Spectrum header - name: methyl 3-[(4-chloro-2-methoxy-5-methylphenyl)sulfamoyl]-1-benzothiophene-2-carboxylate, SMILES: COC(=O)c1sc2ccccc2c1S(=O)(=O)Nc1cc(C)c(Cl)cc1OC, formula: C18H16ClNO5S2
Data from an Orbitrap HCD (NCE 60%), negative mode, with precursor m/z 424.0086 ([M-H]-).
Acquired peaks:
133.0111	94
134.0064	15
146.0191	3
147.0142	8
147.0269	9
147.9981	7
163.0216	14
191.0165	27
242.0369	3
250.0324	9
264.0480	7
265.0562	2
270.0143	100
274.0090	6
278.0273	9
285.0009	3
286.0092	17
298.0092	3
298.9805	15
314.0042	48
